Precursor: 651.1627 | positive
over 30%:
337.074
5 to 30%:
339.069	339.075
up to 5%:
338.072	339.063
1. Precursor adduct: [2M+Na]+
2. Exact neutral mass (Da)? 314.0856
3. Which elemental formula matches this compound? C14H19ClN2O2S
4. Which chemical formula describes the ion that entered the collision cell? C28H38Cl2N4NaO4S2+
5. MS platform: Bruker timsTOF Pro 2
6. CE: 20/40/60 eV combined
7. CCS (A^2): 241.6
